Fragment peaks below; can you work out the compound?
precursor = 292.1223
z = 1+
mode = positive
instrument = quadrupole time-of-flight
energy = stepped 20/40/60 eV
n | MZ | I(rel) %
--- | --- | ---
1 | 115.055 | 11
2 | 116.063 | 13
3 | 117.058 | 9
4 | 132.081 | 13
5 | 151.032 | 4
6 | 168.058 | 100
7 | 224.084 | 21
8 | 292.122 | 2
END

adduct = [M+H]+
precursor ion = C15H19ClN3O+
fragments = 224.084 C12H15ClNO+, 168.058 C9H11ClN+, 132.081 C9H10N+, 116.063 C9H8+, 115.055 C9H7+
formula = C15H18ClN3O
rdbe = 8
smiles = CCC(=O)NC(C)C(c1ccccc1Cl)n1cccn1
